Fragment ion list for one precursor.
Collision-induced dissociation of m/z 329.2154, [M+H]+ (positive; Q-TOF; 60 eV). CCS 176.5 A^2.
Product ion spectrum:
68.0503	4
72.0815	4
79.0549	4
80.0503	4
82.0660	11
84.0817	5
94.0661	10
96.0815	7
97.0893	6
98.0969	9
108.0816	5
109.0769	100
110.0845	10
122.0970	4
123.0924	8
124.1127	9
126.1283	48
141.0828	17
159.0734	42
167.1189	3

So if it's [M+H]+, the molecule itself is 329.2154 - 1.0073 = 328.2081 Da.
Against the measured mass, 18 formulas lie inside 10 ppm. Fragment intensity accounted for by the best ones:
C18H30ClFN2 -0.1 ppm, 86%
C16H26F2N4O +2.0 ppm, 100%
C19H25FN4 +5.5 ppm, 86%
Annotation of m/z 159.0734 as C7H9F2N2+ requires C16H26F2N4O; C19H25FN4 cannot supply it.
C16H26F2N4O (+2.0 ppm, RDBE 5) gives the best fit to the product ions.
Reading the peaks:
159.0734 C7H9F2N2+, loss of C9H18N2O
141.0828 C7H10FN2+, loss of C9H17FN2O
126.1283 C8H16N+, loss of C8H11F2N3O
110.0845 C6H10N2+, loss of C10H17F2N2O
82.0660 C5H8N+, loss of C11H19F2N3O
Our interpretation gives 2-[1-(difluoromethyl)-3,5-dimethyl-1H-pyrazol-4-yl]-N-[(1-ethylpiperidin-4-yl)methyl]acetamide (C16H26F2N4O): CCN1CCC(CNC(=O)Cc2c(C)nn(C(F)F)c2C)CC1
